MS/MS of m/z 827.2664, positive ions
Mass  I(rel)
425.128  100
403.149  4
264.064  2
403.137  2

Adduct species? [2M+Na]+
Anyone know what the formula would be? C24H19FN2O3
Assigned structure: CN(Cc1cccc(F)c1)C(=O)c1cccc(CN2C(=O)c3ccccc3C2=O)c1
Instrument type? Bruker timsTOF Pro 2
Energy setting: 60 eV
CCS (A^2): 272.1
